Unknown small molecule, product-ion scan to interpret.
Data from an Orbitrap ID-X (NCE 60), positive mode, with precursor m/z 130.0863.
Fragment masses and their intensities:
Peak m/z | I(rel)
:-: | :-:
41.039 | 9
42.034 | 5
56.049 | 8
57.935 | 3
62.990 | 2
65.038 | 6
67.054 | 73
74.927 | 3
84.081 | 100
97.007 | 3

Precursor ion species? [M+H]+
Precursor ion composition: C6H12NO2+
Which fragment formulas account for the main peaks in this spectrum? 84.081 C5H10N+, 67.054 C5H7+, 65.038 C5H5+, 56.049 C3H6N+, 41.039 C3H5+
What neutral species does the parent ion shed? CH2O2 (formic acid (or H2O + CO)) to 84.081, C3H6O2 (C3H6O2 (methyl acetate or propionic acid)) to 56.049
What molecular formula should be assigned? C6H11NO2
Compute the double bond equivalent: 2
State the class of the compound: Organic acids and derivatives > Carboxylic acids and derivatives > Amino acids, peptides, and analogues
Where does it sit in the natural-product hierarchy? Amino acids and Peptides > Small peptides > Aminoacids
What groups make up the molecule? carboxylic acid; primary amine
Structure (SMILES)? C1CCC(N)(C(=O)O)C1
State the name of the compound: cycloleucine
Which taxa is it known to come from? Streptomyces hydrogenans
